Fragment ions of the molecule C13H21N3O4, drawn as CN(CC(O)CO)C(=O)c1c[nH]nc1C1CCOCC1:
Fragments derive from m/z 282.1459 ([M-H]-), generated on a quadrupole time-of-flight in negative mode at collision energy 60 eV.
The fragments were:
strong (>30%): 121.041 121.077 133.041
medium (5-30%): 106.052 111.057 132.034 176.082 192.111
Ion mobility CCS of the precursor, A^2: 168.9
